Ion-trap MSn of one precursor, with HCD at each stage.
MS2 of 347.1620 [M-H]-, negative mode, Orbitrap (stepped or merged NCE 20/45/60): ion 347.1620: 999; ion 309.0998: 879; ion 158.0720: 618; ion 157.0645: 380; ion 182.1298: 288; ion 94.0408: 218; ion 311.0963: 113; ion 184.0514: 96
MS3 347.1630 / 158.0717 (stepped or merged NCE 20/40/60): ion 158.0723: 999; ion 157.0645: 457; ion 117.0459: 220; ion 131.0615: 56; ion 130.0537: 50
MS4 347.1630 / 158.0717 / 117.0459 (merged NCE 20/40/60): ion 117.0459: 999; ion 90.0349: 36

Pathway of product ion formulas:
C19H19N6O-, minus C10H11N3O gives C9H8N3-, minus C2H3N gives C7H5N2-
FORMULA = C19H20N6O
SMILES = O=C(Nc1ccc(-c2cnc[nH]2)cc1)C1CCN(c2cnccn2)CC1
